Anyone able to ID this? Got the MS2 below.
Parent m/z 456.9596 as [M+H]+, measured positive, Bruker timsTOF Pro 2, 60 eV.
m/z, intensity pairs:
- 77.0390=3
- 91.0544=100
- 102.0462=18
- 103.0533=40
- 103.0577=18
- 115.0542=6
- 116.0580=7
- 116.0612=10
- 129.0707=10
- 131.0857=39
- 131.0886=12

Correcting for [M+H]+, the parent compound comes out at 456.9596 - 1.0073 = 455.9523 Da.
The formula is C17H14BrClN2O4S (-5.0 ppm, RDBE 11).
With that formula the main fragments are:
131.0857 C10H11+, loss of C7H4BrClN2O4S
129.0707 C10H9+, loss of C7H6BrClN2O4S
116.0612 C9H8+, loss of C8H7BrClN2O4S
115.0542 C9H7+, loss of C8H8BrClN2O4S
103.0533 C8H7+, loss of C9H8BrClN2O4S
102.0462 C8H6+, loss of C9H9BrClN2O4S
91.0544 C7H7+, loss of C10H8BrClN2O4S
Fragmentation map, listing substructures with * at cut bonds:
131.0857 *CC1(c2ccccc2)CC1
129.0707 *CC1(c2ccccc2)CC1
116.0612 *C1(c2ccccc2)CC1
115.0542 *C1(c2ccccc2)CC1
We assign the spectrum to 5-bromo-7-chloro-2-oxo-N-[(1-phenylcyclopropyl)methyl]-2,3-dihydro-1,3-benzoxazole-6-sulfonamide, formula C17H14BrClN2O4S, SMILES O=c1[nH]c2cc(Br)c(S(=O)(=O)NCC3(c4ccccc4)CC3)c(Cl)c2o1.
